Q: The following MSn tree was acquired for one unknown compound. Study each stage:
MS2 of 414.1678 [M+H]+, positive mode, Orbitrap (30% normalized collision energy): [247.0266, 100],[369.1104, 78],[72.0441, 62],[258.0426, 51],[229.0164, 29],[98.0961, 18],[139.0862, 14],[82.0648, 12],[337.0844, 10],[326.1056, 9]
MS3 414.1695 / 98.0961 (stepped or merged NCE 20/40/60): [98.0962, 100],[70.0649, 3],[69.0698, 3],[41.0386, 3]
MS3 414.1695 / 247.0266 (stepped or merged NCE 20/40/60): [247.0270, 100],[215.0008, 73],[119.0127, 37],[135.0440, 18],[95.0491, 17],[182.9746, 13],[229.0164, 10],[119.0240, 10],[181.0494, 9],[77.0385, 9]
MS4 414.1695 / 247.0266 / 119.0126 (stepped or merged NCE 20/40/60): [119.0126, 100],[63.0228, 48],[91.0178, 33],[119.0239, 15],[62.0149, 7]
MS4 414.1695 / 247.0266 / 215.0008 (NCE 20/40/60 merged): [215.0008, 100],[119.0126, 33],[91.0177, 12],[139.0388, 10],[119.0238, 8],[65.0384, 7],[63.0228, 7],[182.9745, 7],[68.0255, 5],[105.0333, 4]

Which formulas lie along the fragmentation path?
C18H28N3O6S+, minus C12H16N2O6S gives C6H12N+
Q: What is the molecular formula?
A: C18H27N3O6S
Q: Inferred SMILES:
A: COC(=O)c1ccc(OC)c(S(=O)(=O)NCC2CCN(C(=O)N(C)C)CC2)c1
